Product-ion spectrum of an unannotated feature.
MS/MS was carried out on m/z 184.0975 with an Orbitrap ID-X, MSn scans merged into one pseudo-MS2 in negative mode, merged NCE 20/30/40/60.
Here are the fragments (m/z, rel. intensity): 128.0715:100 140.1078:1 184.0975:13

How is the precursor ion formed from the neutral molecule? [M-H]-. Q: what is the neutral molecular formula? C9H15NO3. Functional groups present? carboxylic acid, amide, piperidine. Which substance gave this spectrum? 1-propanoylpiperidine-2-carboxylic acid. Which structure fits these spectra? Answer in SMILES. CCC(=O)N1CCCCC1C(=O)O.
